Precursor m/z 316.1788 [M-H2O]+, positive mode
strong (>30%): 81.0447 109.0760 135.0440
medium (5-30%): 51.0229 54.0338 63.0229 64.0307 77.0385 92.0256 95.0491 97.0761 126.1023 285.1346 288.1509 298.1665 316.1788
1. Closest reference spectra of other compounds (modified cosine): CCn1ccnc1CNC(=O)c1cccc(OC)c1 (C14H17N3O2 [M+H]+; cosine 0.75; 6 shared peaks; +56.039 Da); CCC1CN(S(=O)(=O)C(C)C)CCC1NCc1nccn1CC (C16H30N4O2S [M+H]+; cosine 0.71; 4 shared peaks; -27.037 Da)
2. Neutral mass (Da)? 334.1893
3. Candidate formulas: C11H26N8O2S (-0.1 ppm), C18H32ClFS (+0.6 ppm), C18H26N2O4 (+2.0 ppm); 12 CHNOPSFCl formulas within 5 ppm
4. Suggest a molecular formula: C18H26N2O4
5. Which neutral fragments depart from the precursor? H2O (water) to 298.1665
6. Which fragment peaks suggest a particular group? 77.0385 = phenyl
7. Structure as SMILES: COc1ccc(C)cc1NC(=O)C(=O)NCC(O)C1CCCCC1
8. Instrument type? Orbitrap ID-X, MSn scans merged into one pseudo-MS2
9. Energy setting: stepped or merged NCE 20/30/40/60
